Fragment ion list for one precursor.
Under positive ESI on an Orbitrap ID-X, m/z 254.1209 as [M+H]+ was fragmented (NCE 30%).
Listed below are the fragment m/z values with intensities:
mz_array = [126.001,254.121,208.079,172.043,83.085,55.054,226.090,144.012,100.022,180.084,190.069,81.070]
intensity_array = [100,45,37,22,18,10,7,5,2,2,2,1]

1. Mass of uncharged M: 253.1136
2. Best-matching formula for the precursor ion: C13H20NO2S+
3. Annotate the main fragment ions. 208.079 C11H14NOS+, 172.043 C7H10NO2S+, 126.001 C5H4NOS+
4. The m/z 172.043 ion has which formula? C7H10NO2S+
5. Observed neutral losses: C2H6O (ethanol) to 208.079
6. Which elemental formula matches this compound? C13H19NO2S
7. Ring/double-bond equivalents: 5
8. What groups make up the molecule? ester, aniline nitrogen, thiophene
9. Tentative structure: C1CCCC(c2csc(N)c2C(=O)OCC)C1
